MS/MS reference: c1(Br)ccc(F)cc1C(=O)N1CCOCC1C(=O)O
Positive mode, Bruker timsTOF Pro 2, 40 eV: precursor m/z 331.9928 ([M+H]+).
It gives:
pico m/z 200.936, int. 100 [C7H3BrFO+]
pico m/z 172.940, int. 25 [C6H3BrF+]
CCS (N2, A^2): 157.8
